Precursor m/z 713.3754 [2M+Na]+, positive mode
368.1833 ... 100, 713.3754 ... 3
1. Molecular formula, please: C20H27NO4
2. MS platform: Bruker timsTOF Pro 2
3. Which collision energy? 20 eV
4. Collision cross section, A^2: 263.7
